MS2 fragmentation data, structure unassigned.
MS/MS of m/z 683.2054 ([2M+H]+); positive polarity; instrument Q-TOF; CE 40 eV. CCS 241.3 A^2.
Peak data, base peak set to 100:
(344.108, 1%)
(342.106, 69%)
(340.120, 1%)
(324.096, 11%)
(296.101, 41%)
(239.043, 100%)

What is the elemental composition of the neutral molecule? C15H14F3N3O3. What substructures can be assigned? carboxylic acid, amide, benzene ring, pyrazole, trifluoromethyl. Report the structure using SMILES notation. CC(C)(NC(=O)c1cccc(-n2nccc2C(F)(F)F)c1)C(=O)O.
